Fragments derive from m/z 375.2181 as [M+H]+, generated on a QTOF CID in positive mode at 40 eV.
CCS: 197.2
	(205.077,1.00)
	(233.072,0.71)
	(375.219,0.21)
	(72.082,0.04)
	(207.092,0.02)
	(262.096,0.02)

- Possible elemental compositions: C23H26N4O (+0.4 ppm), C20H35FOS2 (-1.4 ppm), C20H27FN4O2 (-2.6 ppm), C22H30O5 (+4.0 ppm), C12H26N10O4 (-8.1 ppm); 51 CHNOPSFCl formulas within 10 ppm
- Formula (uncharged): C23H26N4O
- State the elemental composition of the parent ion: C23H27N4O+
- Give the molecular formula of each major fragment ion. 233.072 C15H9N2O+; 205.077 C14H9N2+; 72.082 C4H10N+
- Compute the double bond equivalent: 13
- SMILES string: CCN(C)CC1CCN(C(=O)c2cc(-c3ccncc3)nc3ccccc23)C1
- Name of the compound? ethyl(methyl)({1-[2-(pyridin-4-yl)quinoline-4-carbonyl]pyrrolidin-3-yl}methyl)amine
